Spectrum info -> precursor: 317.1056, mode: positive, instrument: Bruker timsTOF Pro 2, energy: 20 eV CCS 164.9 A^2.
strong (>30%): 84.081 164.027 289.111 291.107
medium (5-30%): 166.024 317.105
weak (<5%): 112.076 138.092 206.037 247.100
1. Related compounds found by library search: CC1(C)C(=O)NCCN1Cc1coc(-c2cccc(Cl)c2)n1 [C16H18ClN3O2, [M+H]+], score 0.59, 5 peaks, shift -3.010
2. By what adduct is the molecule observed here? [M+H-NH3]+
3. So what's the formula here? C17H20ClN3O2
4. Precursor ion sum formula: C17H18ClN2O2+
5. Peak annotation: 289.111 C16H18ClN2O+; 164.027 C9H7ClN+; 84.081 C5H10N+
6. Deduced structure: NC(=O)C1CCCCN1C(=O)CCn1ccc2cc(Cl)ccc21
7. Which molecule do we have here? 1-[3-(5-chloro-1H-indol-1-yl)propanoyl]piperidine-2-carboxamide
